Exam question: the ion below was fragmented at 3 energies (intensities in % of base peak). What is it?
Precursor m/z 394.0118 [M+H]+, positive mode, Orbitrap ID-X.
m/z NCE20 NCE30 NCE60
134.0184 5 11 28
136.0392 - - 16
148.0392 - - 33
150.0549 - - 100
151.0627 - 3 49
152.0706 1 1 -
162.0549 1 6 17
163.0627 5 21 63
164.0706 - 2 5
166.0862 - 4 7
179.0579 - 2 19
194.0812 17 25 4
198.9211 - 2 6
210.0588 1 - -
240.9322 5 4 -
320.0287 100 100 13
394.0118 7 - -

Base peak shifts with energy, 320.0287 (C15H15BrNO2+) first, then 150.0549 (C8H8NO2+) at the top of the ramp.
Formula	C17H16BrNO3S
Smiles	COc1ccc(N2C(=O)CSC2c2cccc(Br)c2)c(OC)c1
